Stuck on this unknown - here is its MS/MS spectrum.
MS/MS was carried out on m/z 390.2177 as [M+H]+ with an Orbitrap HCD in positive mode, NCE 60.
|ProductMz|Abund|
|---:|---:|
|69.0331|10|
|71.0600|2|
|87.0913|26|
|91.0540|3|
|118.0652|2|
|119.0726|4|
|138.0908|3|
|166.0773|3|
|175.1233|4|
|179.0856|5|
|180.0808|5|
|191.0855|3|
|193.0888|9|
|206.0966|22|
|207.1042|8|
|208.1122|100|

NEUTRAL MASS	389.2103
FORMULA	C24H27N3O2
GROUPS	amide, aniline nitrogen, benzene ring, piperazine
SMILES	O=C(C1CC1)N1CCN(C(=O)C(c2ccccc2)N2CCc3ccccc32)CC1
